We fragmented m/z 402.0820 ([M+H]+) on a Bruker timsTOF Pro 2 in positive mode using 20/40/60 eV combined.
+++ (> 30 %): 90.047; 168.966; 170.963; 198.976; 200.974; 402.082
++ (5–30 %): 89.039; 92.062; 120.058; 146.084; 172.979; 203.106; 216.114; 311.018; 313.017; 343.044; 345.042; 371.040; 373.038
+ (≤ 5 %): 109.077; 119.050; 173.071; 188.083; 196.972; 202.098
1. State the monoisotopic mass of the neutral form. 401.0739
2. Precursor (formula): C19H21BrN3O2+
3. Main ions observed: 198.976 C8H8BrO+; 168.966 C7H6Br+; 90.047 C7H6+
4. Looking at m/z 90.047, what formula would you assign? C7H6+
5. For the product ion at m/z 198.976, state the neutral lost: C11H13N3O
6. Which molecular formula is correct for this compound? C19H20BrN3O2
7. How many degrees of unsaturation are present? 11
8. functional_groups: methoxy, tertiary amine, benzene ring, pyridine, pyrimidine, aryl bromide
9. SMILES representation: COc1ccc(Br)cc1CN(C)Cc1cc(=O)n2cc(C)ccc2n1
10. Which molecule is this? 2-({[(5-bromo-2-methoxyphenyl)methyl](methyl)amino}methyl)-7-methyl-4H-pyrido[1,2-a]pyrimidin-4-one
